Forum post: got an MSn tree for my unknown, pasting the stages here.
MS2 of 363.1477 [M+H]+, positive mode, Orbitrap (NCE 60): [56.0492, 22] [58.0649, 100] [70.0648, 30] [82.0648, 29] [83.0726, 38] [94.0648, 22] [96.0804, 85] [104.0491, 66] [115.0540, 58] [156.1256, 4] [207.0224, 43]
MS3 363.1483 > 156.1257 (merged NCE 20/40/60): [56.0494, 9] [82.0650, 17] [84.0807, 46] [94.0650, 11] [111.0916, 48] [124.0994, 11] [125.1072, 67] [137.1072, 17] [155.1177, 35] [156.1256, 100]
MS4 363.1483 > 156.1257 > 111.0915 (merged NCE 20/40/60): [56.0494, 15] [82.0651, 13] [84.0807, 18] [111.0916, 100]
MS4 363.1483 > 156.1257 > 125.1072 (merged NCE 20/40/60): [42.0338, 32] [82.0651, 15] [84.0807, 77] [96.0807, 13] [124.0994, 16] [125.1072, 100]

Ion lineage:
C17H23N4O3S+ -(C9H7N2O2S)-> C8H16N2O+ -(C2H5O)-> C6H11N2+
C17H23N4O3S+ -(C9H7N2O2S)-> C8H16N2O+ -(CH3O)-> C7H13N2+
1. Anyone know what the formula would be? C17H22N4O3S
2. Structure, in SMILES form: C1CN(S(=O)(=O)c2cnn(-c3ccccc3)c2)C2CN(C)CCC2O1
